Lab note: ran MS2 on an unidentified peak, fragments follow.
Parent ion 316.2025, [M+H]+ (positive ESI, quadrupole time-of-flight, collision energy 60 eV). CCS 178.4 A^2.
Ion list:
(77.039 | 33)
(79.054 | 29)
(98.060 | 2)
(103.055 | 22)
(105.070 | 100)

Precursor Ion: C18H26N3O2+
Fragments: 105.070 C8H9+, 79.054 C6H7+, 77.039 C6H5+
Diagnostic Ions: 77.039 = phenyl
Formula: C18H25N3O2
Rdbe: 8
Smiles: Cc1cccc(CN2CCN(C(=O)C3CCCC(=O)N3)CC2)c1
